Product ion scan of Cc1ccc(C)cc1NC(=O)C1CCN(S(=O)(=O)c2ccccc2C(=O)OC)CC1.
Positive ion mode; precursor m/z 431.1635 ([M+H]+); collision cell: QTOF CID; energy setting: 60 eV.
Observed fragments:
77.0390 : 62, 79.0548 : 12, 82.0658 : 13, 102.0344 : 11, 105.0340 : 13, 105.0704 : 27, 120.0814 : 11, 135.0447 : 100, 165.9966 : 10, 168.9962 : 18, 196.0071 : 21, 199.0065 : 28
Collision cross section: 200.8
